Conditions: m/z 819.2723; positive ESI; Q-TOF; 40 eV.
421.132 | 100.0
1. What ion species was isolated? [2M+Na]+
2. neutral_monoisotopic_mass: 398.1413
3. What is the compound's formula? C20H22N4O3S
4. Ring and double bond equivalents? 12
